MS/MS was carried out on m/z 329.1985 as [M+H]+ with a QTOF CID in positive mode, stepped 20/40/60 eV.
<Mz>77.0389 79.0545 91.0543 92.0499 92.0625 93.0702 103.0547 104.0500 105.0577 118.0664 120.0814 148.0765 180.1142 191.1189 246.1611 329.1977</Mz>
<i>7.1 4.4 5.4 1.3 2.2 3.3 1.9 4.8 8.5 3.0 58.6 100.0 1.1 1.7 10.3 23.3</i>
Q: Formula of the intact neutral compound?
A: C18H24N4O2
Q: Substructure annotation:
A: amide, tertiary amine, aniline nitrogen, benzene ring, piperazine
Q: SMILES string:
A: Cc1cc(CN2CCN(C(=O)c3cccc(N(C)C)c3)CC2)no1
Q: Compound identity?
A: N,N-dimethyl-3-{4-[(5-methyl-1,2-oxazol-3-yl)methyl]piperazine-1-carbonyl}aniline
